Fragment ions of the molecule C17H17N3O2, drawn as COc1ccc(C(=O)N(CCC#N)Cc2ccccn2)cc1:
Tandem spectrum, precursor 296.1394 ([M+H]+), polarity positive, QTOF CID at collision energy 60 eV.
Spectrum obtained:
77.040 [100%] C6H5+
92.026 [57%]
135.045 [49%] C8H7O2+
107.050 [28%] C7H7O+
79.055 [6%] C6H7+
CCS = 168.1
